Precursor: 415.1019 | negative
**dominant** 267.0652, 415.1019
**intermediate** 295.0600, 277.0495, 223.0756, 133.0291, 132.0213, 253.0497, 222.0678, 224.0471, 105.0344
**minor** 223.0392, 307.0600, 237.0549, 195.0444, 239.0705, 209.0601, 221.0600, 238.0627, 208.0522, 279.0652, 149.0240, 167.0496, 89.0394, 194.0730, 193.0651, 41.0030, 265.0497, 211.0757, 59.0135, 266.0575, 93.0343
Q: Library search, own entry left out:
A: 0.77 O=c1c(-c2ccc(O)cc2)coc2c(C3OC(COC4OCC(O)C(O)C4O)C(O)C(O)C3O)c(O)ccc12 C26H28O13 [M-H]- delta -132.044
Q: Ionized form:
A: [M-H]-
Q: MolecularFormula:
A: C21H20O9
Q: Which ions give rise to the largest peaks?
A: 295.0600 C17H11O5-, 277.0495 C17H9O4-, 267.0652 C16H11O4-, 253.0497 C15H9O4-, 223.0756 C15H11O2-, 222.0678 C15H10O2-, 133.0291 C8H5O2-, 132.0213 C8H4O2-
Q: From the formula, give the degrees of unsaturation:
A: 12
Q: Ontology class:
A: Phenylpropanoids and polyketides > Isoflavonoids > Isoflavonoid C-glycosides
Q: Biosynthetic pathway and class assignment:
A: Shikimates and Phenylpropanoids > Isoflavonoids
Q: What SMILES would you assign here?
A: O=c1c(-c2ccc(O)cc2)coc2c(C3OC(CO)C(O)C(O)C3O)c(O)ccc12
Q: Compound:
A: Puerarin
Q: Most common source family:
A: Fabaceae
Q: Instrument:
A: Orbitrap ID-X, MSn scans merged into one pseudo-MS2
Q: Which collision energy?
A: stepped or merged NCE 20/40/45/60
